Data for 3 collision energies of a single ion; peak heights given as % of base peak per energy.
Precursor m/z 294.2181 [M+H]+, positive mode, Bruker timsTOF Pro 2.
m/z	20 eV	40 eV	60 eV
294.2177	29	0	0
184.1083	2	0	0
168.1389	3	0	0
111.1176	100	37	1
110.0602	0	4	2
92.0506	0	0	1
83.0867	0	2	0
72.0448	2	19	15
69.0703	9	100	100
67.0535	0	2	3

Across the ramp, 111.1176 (C8H15+) is the base peak at the low end and 69.0703 (C5H9+) at the high end.
fragments: 111.1176 C8H15+; 69.0703 C5H9+
formula: C16H27N3O2
smiles: CCc1noc(C)c1NC(=O)N(C)C(C)C1CCCCC1
